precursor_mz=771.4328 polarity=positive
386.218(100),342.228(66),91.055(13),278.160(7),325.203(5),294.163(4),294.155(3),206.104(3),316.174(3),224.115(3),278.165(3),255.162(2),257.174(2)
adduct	[2M+H]+
formula	C20H27N5O3
smiles	CCCC(=O)N1CCC(c2n[nH]c(CNC(=O)OCc3ccccc3)n2)CC1
instrument	Bruker timsTOF Pro 2
collision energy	40 eV
ccs	264.8
